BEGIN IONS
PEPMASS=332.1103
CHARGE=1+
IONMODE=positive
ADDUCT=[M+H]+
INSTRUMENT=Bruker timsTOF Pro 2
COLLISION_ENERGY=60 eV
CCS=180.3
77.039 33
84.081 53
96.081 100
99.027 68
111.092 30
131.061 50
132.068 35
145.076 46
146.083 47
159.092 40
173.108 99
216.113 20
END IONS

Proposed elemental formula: C13H21N3O3S2. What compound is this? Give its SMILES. s1c(CC)ccc1S(=O)(=O)NC1CCN(CC(N)=O)CC1. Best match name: 2-[4-(5-ethylthiophene-2-sulfonamido)piperidin-1-yl]acetamide.
